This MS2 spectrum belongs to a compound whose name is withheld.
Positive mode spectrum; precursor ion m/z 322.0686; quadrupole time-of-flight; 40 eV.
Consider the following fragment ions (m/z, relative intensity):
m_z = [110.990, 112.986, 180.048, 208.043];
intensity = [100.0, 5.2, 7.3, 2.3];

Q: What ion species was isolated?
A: [M+H]+
Q: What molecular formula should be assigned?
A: C14H15N3O2S2
Q: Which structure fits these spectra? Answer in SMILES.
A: Cc1csc(NC(=O)C2CCCN2C(=O)c2cccs2)n1
